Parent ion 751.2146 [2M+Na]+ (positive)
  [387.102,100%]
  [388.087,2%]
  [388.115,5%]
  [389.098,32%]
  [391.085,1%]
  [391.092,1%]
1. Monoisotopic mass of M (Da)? 364.1125
2. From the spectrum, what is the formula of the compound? C17H21ClN4OS
3. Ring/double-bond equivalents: 9
4. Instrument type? Bruker timsTOF Pro 2
5. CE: stepped 20/40/60 eV
6. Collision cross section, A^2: 261.8
